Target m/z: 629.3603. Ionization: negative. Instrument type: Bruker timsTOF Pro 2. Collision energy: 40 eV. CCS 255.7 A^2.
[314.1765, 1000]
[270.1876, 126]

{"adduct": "[2M-H]-", "formula": "C19H25NO3", "fragments": "314.1765 C19H24NO3-, 270.1876 C18H24NO-", "groups": "carboxylic acid, amide, benzene ring, piperidine", "smiles": "c1ccc(C2CCC(C(=O)N3CCCC(C(=O)O)C3)CC2)cc1"}
